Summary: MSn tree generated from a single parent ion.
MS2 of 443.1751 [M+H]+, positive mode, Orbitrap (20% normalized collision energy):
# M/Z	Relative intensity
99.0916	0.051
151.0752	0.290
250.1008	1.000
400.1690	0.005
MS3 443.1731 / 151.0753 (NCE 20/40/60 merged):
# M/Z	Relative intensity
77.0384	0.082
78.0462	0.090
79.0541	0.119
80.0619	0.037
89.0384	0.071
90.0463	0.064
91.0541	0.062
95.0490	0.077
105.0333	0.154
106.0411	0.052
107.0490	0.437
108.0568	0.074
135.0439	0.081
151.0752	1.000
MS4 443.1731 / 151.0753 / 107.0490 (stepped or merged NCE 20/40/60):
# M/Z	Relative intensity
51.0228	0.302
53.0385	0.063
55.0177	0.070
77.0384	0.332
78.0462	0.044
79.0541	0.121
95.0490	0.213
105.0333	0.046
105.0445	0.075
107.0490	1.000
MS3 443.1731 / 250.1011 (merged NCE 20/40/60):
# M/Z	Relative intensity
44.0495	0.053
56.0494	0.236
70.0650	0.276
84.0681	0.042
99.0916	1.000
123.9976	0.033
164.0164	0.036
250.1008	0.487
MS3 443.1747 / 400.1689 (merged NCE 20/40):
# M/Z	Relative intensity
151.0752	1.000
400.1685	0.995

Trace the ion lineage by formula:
C22H27N4O4S+, minus C13H16N4O2S gives C9H11O2+, minus C2H4O gives C7H7O+
C22H27N4O4S+, minus C10H11NO3 gives C12H16N3OS+
C22H27N4O4S+, minus CHNO gives C21H26N3O3S+
formula: C22H26N4O4S
smiles: COc1ccc(CNC(=O)N2CCN(Cc3nc(-c4ccco4)cs3)CC2)cc1OC
